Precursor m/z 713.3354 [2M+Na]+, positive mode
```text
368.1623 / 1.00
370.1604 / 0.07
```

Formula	C15H27N3O4S
Instrument	Bruker timsTOF Pro 2
Collision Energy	40 eV
Ccs	258.9
